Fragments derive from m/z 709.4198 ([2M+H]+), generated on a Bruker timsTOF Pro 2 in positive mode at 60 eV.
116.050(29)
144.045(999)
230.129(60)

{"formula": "C20H26N4O2", "fragments": "230.129 C13H16N3O+, 144.045 C9H6NO+", "rdbe": "10", "smiles": "O=C(NC1CCCCC1)N1CCN(C(=O)c2ccc3[nH]ccc3c2)CC1", "name": "N-cyclohexyl-4-(1H-indole-5-carbonyl)piperazine-1-carboxamide"}
